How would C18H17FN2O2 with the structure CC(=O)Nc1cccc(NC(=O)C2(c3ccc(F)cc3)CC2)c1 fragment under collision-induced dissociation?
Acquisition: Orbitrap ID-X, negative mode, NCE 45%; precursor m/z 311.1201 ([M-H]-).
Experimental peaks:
Product m/z          relative abundance % ion
--------------------------------------------------------------
107.0607             8                    C6H7N2-
133.0401             30                   C7H5N2O-
135.0609             9                    C9H8F-
149.0709             14                   C8H9N2O-
175.0504             100                  C9H7N2O2-
311.1190             6                    C18H16FN2O2-
